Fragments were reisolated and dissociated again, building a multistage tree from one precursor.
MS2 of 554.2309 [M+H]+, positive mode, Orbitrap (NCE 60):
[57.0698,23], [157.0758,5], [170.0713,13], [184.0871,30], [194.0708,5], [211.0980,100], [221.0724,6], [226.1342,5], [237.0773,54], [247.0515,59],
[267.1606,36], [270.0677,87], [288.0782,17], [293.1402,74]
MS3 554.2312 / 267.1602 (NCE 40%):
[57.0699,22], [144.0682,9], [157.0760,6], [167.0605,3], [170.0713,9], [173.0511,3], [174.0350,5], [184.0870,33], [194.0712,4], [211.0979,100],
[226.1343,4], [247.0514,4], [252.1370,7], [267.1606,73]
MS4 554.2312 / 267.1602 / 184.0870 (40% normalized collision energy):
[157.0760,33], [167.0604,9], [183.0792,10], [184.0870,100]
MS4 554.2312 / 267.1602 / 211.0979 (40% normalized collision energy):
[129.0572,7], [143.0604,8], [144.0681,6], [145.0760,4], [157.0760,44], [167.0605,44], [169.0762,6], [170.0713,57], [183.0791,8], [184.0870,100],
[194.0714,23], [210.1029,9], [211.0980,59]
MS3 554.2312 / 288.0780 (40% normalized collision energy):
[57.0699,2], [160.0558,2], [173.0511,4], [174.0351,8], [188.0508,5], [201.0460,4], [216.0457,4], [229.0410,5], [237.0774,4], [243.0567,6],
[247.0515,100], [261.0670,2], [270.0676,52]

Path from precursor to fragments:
C30H29FN7O3+, minus C14H10FN3O3 gives C16H19N4+, minus C4H8 gives C12H11N4+
C30H29FN7O3+, minus C16H18N4 gives C14H11FN3O3+
1. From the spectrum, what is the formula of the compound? C30H28FN7O3
2. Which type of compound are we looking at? Organooxygen compounds / Ethers
3. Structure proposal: CNC(=O)c1cc(Oc2ccc(NC(=O)Nc3cc(C(C)(C)C)nn3-c3ccc4ncccc4c3)c(F)c2)ccn1
4. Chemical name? Rebastinib
